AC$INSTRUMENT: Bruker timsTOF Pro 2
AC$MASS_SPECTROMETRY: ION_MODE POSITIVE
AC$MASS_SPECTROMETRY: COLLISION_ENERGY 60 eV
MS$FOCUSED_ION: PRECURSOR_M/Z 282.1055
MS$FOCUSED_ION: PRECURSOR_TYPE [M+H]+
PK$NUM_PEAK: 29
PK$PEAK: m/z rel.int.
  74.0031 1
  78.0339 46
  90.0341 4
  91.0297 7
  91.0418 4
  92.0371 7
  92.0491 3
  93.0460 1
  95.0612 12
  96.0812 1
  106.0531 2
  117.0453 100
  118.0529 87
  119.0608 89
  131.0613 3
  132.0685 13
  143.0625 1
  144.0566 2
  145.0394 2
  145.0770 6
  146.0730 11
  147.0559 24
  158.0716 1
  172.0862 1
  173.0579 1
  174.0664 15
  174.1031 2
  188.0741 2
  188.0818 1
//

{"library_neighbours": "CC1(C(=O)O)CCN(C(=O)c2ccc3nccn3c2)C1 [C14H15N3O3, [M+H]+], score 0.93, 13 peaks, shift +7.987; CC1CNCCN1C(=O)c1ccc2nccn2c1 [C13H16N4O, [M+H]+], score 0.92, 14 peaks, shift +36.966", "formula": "C13H13F2N3O2", "rdbe": "8", "groups": "amide; pyridine; morpholine; imidazole", "smiles": "O=C(c1ccc2nccn2c1)N1CCOC(C(F)F)C1"}
